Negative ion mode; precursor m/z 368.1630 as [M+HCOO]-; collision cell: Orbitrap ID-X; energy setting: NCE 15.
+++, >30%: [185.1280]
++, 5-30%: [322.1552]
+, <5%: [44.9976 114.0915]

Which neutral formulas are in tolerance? C16H22FN3O3 (+0.9 ppm), C9H22FN9OS (-1.3 ppm), C13H27Cl2N5 (+1.4 ppm); 15 CHNOPSFCl formulas within 5 ppm. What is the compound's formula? C16H22FN3O3. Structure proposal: CCNC(=O)NC1CCCC(OC(=O)Nc2ccc(F)cc2)C1. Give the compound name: 3-(3-Ethylureido)cyclohexyl (4-fluorophenyl)carbamate.
